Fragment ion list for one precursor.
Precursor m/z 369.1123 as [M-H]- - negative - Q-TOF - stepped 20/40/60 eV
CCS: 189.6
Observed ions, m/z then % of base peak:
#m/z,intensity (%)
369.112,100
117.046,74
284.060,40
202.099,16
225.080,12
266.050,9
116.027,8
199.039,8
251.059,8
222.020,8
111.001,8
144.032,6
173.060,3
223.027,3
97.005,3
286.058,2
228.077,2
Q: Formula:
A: C19H19ClN4O2
Q: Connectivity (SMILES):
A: c1(C(=O)N(CC)CC(=O)NCc2ccc(Cl)cc2)n[nH]c2ccccc12
